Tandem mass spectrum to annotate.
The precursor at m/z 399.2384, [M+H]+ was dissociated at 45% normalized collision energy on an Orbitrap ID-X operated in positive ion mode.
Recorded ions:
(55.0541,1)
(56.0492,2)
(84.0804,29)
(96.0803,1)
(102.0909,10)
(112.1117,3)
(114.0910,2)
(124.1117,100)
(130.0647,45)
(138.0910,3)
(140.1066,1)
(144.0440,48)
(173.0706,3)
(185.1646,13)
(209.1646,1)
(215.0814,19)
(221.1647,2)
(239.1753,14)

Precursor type [M+H]+; M(neutral) = 399.2384 - 1.0073 = 398.2311 Da.
My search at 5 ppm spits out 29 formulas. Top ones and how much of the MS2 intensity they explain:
C16H31N8O2P +0.9 ppm, 93%
C22H30N4O3 -1.7 ppm, 100%
C15H30N10OS -3.4 ppm, 100%
Candidate C22H30N4O3 preferred (-1.7 ppm, RDBE 10); candidates such as C15H30N10OS achieve the same coverage only with more heteroatom kinds.
The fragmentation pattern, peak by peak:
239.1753 C13H23N2O2+, loss of C9H8N2O
215.0814 C12H11N2O2+, loss of C10H20N2O
185.1646 C10H21N2O+, loss of C12H10N2O2
144.0440 C9H6NO+, loss of C13H25N3O2
124.1117 C8H14N+, loss of C14H17N3O3
102.0909 C5H12NO+, loss of C17H19N3O2
84.0804 C5H10N+, loss of C17H21N3O3; tetrahydropyridinium (piperidine type)
Taken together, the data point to C(CC(=O)N1CCC(N2CCC(C)(O)C2)CC1)NC(=O)c1cc2ccccc2[nH]1 (C22H30N4O3).
